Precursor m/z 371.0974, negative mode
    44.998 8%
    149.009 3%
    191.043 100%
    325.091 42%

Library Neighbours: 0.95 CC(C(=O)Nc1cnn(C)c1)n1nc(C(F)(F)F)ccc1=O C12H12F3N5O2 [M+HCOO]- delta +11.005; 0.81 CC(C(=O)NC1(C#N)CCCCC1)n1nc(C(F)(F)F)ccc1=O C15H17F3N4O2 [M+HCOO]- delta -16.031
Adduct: [M+HCOO]-
Formula: C14H13F3N4O2
Fragments: 325.091 C14H12F3N4O2-
Smiles: CC(C(=O)NCc1ccncc1)n1nc(C(F)(F)F)ccc1=O
Instrument: Orbitrap ID-X
Collision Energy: 15% (normalized)
